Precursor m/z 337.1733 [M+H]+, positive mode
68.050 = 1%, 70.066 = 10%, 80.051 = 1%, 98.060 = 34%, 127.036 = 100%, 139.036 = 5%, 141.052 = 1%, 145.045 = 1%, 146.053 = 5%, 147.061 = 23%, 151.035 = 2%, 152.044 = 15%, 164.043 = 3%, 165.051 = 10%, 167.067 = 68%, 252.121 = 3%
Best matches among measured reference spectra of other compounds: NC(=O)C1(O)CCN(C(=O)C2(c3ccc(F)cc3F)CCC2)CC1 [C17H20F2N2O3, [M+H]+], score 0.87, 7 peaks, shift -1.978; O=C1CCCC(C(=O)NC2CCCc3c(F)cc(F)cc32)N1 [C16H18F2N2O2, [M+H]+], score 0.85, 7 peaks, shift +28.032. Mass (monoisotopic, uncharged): 336.1649. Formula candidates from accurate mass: C21H24N2S (0.0 ppm), C10H21FN8O4 (-2.8 ppm), C9H24F3N6O2P (+2.9 ppm), C18H22F2N2O2 (+3.2 ppm), C21H21FN2O (+6.6 ppm); 39 CHNOPSFCl formulas within 10 ppm. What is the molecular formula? C18H22F2N2O2. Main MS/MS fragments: 167.067 C10H9F2+; 165.051 C10H7F2+; 152.044 C9H6F2+; 127.036 C7H5F2+; 98.060 C5H8NO+. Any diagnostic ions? 70.066 = pyrrolinium (proline/pyrrolidine immonium). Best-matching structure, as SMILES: CCC(=O)N1CCC(C(=O)N2CCCC2c2ccc(F)c(F)c2)C1. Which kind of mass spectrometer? Bruker timsTOF Pro 2. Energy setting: 60 eV.
